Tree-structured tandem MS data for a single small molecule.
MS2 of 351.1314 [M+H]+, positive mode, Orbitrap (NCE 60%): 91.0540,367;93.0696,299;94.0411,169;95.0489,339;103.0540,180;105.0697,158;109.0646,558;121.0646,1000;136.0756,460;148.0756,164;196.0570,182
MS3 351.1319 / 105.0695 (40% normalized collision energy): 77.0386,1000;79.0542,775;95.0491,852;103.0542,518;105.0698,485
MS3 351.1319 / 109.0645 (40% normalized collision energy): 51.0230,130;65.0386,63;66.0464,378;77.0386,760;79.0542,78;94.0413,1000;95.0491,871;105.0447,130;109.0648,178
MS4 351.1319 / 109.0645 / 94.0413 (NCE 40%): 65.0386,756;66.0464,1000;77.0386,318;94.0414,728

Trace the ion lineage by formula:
C18H18F3N2O2+, minus C10H9F3N2O2 gives C8H9+
C18H18F3N2O2+, minus C11H9F3N2O gives C7H9O+, minus CH3 gives C6H6O+
{"formula": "C18H17F3N2O2", "class": "Benzene and substituted derivatives / Anilides", "smiles": "COc1cccc(C=NN(C(=O)C(F)(F)F)c2ccc(C)cc2C)c1"}
